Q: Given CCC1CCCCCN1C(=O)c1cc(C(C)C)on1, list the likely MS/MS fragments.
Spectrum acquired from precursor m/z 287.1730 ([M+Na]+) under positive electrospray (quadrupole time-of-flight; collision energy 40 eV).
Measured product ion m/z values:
DOMINANT [> 30 %]: 154.123, 126.129, 98.061, 69.070. INTERMEDIATE [5–30 %]: 137.098, 126.089, 119.086, 112.115, 112.076, 109.102, 109.100, 105.070, 98.098, 84.079, 83.086, 81.069, 70.066, 67.055.
Ion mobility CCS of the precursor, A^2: 177.3
